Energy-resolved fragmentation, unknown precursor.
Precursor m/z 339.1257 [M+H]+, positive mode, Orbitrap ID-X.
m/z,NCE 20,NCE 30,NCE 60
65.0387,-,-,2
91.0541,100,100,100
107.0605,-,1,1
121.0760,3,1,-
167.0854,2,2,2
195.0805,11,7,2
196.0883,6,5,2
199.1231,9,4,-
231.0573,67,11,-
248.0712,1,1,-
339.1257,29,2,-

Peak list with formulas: 231.0573 C14H12ClO+; 195.0805 C14H11O+; 91.0541 C7H7+
Which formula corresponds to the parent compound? C20H19ClN2O
Exam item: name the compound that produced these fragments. N-[2-(benzyloxy)-5-chlorobenzyl]-N-(4-pyridinylmethyl)amine
In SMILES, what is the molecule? c1(COc2ccc(Cl)cc2CNCc2ccncc2)ccccc1
